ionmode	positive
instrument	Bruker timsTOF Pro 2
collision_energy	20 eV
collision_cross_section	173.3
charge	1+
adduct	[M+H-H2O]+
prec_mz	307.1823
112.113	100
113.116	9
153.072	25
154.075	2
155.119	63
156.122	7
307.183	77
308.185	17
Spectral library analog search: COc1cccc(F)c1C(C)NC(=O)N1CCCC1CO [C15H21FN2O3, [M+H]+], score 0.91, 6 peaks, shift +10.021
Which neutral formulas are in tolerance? C17H25FN2O3 (+2.1 ppm), C12H29ClN6S (-2.2 ppm), C17H25F5 (-6.3 ppm); 27 CHNOPSFCl formulas within 10 ppm
Formula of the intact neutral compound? C17H25FN2O3
Key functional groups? alcohol, methoxy, urea, benzene ring, pyrrolidine, aryl fluoride
Structure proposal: COc1cc(C(C)NC(=O)N2CCCC2C(C)(C)O)ccc1F
